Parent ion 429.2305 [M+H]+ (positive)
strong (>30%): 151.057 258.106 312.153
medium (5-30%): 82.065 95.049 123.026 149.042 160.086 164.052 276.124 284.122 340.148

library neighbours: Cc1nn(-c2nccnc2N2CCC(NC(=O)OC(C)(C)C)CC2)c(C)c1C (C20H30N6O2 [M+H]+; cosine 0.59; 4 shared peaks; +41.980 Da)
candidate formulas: C22H36O6S (-0.1 ppm), C21H31F3N4S (+2.5 ppm), C23H32N4O2S (-3.2 ppm), C11H29F5N10S (+3.4 ppm); 51 CHNOPSFCl formulas within 5 ppm
formula: C23H32N4O2S
smiles: c1(C(C)C)ccc(Sc2ccc(N3CCC(C(=O)NCCCOC)CC3)nn2)cc1
name: N-(3-METHOXYPROPYL)-1-(6-{[4-(PROPAN-2-YL)PHENYL]SULFANYL}PYRIDAZIN-3-YL)PIPERIDINE-4-CARBOXAMIDE
instrument: Orbitrap ID-X
collision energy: NCE 60
